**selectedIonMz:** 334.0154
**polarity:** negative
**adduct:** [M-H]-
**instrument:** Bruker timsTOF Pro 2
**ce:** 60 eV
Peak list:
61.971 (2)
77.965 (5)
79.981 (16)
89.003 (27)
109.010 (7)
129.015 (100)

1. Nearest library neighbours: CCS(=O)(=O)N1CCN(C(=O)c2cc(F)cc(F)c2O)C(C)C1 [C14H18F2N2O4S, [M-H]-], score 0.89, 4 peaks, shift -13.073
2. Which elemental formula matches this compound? C11H11F2N3O3S2
3. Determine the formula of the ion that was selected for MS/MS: C11H10F2N3O3S2-
4. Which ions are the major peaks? 129.015 C6H3F2O-, 89.003 C6HO-, 79.981 H2NO2S-
5. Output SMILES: NS(=O)(=O)c1cnc(NCCOc2ccc(F)c(F)c2)s1
6. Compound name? 2-{[2-(3,4-difluorophenoxy)ethyl]amino}-1,3-thiazole-5-sulfonamide
